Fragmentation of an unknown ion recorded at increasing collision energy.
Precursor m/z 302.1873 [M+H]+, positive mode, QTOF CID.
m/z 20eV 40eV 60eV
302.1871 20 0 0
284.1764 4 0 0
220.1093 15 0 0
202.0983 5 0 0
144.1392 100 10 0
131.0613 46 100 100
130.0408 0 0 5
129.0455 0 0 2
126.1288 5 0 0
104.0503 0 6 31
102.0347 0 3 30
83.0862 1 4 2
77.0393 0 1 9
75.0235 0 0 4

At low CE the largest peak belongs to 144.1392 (C8H18NO+); by high CE, 131.0613 (C8H7N2+) is largest.
Assign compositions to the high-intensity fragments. 220.1093 C11H14N3O2+; 144.1392 C8H18NO+; 131.0613 C8H7N2+; 104.0503 C7H6N+; 102.0347 C7H4N+. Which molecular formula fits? C17H23N3O2. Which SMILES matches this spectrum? CC1CCC(N(CCO)C(=O)CNc2ccc(C#N)cc2)C1. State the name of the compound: 2-[(4-cyanophenyl)amino]-N-(2-hydroxyethyl)-N-(3-methylcyclopentyl)acetamide.
